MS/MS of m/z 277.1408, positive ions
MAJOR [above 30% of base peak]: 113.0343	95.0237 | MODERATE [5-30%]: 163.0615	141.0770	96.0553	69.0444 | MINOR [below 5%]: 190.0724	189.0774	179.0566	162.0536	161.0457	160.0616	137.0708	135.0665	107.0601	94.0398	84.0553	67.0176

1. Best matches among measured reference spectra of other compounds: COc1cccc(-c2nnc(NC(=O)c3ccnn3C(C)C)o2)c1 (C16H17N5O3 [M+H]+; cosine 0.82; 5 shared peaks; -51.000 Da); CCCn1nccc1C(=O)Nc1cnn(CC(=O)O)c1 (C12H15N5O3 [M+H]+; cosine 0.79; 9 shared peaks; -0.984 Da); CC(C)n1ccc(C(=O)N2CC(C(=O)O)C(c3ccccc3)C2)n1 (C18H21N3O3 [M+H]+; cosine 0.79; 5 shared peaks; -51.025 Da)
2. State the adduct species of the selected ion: [M+H]+
3. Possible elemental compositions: C12H16N6O2 (+0.2 ppm), C14H19F3O2 (-0.7 ppm), C9H20ClF3N4 (+2.4 ppm), C11H20F4O3 (-4.8 ppm); 11 CHNOPSFCl formulas within 5 ppm
4. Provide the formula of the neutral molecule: C12H16N6O2
5. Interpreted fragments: 141.0770 C5H9N4O+; 137.0708 C7H9N2O+; 96.0553 C4H6N3+; 95.0237 C4H3N2O+; 69.0444 C3H5N2+
6. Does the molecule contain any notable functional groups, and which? amide, pyrazole
7. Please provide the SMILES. CC(C)n1nccc1C(=O)Nc1cnn(CC(N)=O)c1
8. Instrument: Orbitrap ID-X
9. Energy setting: NCE 60
